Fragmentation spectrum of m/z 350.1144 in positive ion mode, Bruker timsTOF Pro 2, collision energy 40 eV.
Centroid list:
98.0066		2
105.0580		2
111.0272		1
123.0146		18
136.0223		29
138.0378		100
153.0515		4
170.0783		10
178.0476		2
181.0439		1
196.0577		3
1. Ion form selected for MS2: [M+H]+
2. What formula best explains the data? C17H17F2N3OS
3. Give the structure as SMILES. O=C(NC(c1nccs1)C1CC1)N1CCc2c(F)cc(F)cc2C1
